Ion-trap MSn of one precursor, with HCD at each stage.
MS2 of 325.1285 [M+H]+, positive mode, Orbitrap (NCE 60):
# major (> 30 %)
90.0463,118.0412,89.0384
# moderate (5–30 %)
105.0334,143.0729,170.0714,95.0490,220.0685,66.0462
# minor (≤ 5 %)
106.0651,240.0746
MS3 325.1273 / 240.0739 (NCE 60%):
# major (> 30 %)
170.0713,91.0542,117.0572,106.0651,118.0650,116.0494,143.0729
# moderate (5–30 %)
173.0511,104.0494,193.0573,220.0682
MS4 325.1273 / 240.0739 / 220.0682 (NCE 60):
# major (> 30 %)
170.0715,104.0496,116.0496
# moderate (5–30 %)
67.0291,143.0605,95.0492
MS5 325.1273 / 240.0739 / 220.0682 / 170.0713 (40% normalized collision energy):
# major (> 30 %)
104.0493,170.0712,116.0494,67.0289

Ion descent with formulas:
C15H16F3N4O+, minus C4H7NO gives C11H9F3N3+, minus FH gives C11H8F2N3+, minus CF2 gives C10H8N3+
1. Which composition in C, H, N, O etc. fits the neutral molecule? C15H15F3N4O
2. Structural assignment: Nc1cn(Cc2ccc(C(=O)NC3CC3)cc2)nc1C(F)(F)F
